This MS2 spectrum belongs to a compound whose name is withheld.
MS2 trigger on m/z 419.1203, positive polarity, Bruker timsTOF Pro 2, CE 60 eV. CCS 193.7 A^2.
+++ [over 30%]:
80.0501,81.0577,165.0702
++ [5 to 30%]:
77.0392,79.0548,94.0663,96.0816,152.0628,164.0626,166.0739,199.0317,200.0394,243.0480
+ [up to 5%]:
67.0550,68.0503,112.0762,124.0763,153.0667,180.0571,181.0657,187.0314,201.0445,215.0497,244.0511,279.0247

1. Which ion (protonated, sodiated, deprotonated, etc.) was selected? [M+H]+
2. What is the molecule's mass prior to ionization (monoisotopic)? 418.1118
3. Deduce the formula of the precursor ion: C21H24ClN2O3S+
4. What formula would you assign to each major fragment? 243.0480 C14H11O2S+; 199.0317 C13H8Cl+; 165.0702 C13H9+; 164.0626 C13H8+; 96.0816 C6H10N+; 81.0577 C5H7N+; 80.0501 C5H6N+; 77.0392 C6H5+
5. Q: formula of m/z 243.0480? C14H11O2S+
6. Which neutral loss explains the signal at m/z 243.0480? C7H13ClN2O
7. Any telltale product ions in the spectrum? 77.0392 = phenyl
8. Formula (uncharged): C21H23ClN2O3S
9. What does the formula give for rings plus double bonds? 11
10. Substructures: secondary amine, benzene ring, aryl chloride
11. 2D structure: CCc1onc(C)c1CNC(c1ccc(Cl)cc1)c1cccc(S(C)(=O)=O)c1
